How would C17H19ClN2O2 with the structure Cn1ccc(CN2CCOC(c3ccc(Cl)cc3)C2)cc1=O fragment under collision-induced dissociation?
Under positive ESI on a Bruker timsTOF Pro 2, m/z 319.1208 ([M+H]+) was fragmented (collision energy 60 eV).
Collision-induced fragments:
78.0341 130 C5H4N+
80.0496 47 C5H6N+
94.0654 233 C6H8N+
103.0543 111 C8H7+
110.0602 999 C6H8NO+
123.0682 185
125.0155 115 C7H6Cl+
130.0655 257 C9H8N+
